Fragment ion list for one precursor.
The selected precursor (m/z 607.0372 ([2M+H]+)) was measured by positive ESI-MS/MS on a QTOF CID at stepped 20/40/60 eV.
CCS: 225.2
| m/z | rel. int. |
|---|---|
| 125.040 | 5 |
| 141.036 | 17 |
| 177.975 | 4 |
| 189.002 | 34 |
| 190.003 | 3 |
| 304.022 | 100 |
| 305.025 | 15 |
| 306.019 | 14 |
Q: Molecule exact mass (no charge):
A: 303.0148
Q: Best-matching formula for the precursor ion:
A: C20H21F2N6O6S4+
Q: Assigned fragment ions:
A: 304.022 C10H11FN3O3S2+; 125.040 C7H6FO+
Q: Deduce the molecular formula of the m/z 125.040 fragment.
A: C7H6FO+
Q: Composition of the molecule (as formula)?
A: C10H10FN3O3S2
Q: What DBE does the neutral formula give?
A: 7
Q: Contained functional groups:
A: methoxy; sulfonamide; benzene ring; aryl fluoride
Q: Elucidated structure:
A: COc1ccc(S(=O)(=O)Nc2nnc(C)s2)c(F)c1
